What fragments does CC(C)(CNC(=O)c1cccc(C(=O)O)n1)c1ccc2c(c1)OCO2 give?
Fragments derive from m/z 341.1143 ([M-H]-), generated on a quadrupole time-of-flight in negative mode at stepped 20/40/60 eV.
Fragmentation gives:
M/Z = 149.0611,341.1150,297.1251,163.0763,121.0660,147.0566,133.0658,161.0607,148.0532,135.0816,78.0349
rel_int = 100,30,21,6,6,5,5,3,3,2,2
annotation = C9H9O2-,C18H17N2O5-,C17H17N2O3-,C10H11O2-,C8H9O-,C8H7N2O-,C9H9O-,C10H9O2-,C9H8O2-,C9H11O-,C5H4N-
